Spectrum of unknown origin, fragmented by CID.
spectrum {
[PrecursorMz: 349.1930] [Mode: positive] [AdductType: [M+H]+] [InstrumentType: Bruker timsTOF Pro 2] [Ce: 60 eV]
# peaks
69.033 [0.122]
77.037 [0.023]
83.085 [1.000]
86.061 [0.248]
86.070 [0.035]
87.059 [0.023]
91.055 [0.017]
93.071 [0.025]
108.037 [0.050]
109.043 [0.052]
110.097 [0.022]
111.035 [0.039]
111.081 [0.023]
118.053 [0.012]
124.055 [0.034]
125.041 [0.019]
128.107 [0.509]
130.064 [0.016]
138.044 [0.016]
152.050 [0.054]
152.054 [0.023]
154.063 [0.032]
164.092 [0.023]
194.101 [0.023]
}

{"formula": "C19H25FN2O3", "smiles": "CC(CC(=O)N1CCOc2ccc(F)cc21)NC(=O)C1CCCCC1", "name": "N-[4-(6-fluoro-3,4-dihydro-2H-1,4-benzoxazin-4-yl)-4-oxobutan-2-yl]cyclohexanecarboxamide"}
